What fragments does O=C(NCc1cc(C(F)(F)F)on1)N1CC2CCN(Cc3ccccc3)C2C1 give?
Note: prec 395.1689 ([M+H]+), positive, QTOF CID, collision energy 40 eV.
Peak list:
MINOR (<5%): 125.0714	186.1283	187.0873	395.1679
MODERATE (5-30%): 203.1551
MAJOR (>30%): 91.0547	229.1342
